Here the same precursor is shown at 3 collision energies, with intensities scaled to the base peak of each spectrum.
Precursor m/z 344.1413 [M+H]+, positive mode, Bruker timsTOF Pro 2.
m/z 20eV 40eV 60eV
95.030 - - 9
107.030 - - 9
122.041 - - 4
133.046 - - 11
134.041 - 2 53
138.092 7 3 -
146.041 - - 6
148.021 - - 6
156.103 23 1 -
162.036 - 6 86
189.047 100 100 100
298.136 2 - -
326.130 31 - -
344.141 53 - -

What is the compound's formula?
C18H18FN3O3
Putative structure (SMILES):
O=C(O)C1CC12CCN(C(=O)c1c[nH]nc1-c1ccc(F)cc1)CC2
Compound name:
6-[3-(4-fluorophenyl)-1H-pyrazole-4-carbonyl]-6-azaspiro[2.5]octane-1-carboxylic acid
